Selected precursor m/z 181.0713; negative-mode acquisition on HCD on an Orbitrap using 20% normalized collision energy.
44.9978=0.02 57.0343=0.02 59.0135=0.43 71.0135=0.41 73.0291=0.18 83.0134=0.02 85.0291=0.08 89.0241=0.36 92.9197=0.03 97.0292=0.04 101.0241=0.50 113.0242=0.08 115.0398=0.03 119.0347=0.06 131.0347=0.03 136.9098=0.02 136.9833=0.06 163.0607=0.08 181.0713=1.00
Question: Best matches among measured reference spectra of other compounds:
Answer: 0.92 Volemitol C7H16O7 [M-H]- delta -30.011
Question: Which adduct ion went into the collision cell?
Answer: [M-H]-
Question: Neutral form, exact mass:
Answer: 182.0790
Question: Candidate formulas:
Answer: C6H14O6 (-2.5 ppm), C5H9F3N4 (+3.5 ppm), C7H15FO2S (+4.9 ppm)
Question: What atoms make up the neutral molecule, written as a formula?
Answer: C6H14O6
Question: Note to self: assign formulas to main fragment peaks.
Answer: 101.0241 C4H5O3-; 71.0135 C3H3O2-; 59.0135 C2H3O2-
Question: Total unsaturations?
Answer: 0
Question: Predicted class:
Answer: Organic oxygen compounds > Organooxygen compounds > Carbohydrates and carbohydrate conjugates
Question: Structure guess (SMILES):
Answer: OCC(O)C(O)C(O)C(O)CO
Question: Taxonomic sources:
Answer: Theonella swinhoei, Aronia melanocarpa, Schefflera bodinieri, among others
